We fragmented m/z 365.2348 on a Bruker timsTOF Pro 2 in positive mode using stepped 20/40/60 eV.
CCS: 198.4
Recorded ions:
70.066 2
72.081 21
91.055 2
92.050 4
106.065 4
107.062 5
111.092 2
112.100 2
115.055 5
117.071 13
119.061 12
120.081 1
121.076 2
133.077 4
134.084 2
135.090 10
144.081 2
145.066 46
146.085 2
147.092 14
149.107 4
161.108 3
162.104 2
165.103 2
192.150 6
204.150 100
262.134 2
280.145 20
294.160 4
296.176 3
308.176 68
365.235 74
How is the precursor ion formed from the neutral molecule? [M+H]+
What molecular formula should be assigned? C22H28N4O
Translate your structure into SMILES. CN1CCCN(c2ccc(CNC(=O)c3ccc4c(c3)CCC4)cn2)CC1
